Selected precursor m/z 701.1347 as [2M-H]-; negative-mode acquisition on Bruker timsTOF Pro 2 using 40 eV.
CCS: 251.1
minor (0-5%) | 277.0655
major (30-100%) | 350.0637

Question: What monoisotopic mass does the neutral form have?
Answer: 351.0711
Question: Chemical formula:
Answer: C15H17N3O3S2
